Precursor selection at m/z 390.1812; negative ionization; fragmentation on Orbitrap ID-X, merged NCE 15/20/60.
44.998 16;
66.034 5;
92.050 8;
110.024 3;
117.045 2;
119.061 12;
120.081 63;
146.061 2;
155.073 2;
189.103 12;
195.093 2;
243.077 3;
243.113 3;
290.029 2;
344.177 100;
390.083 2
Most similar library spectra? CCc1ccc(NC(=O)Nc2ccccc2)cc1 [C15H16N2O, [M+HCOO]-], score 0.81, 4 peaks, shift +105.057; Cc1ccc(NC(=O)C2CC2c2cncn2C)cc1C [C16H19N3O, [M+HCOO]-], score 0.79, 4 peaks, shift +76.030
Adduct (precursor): [M+HCOO]-
Neutral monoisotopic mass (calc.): 345.1841
Molecular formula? C22H23N3O
Structure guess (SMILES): c1ccn2c1C(c1ccccc1)N(C(=O)Nc1ccc(C)c(C)c1)CC2
